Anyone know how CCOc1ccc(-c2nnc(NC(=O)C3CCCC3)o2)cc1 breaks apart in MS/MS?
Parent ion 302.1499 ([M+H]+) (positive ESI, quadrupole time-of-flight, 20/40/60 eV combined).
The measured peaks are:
mz,intensity
302.150,5
206.093,100
189.066,7
163.087,34
147.069,10
135.056,24
119.037,13
97.065,2
93.034,5
77.039,2
69.070,10
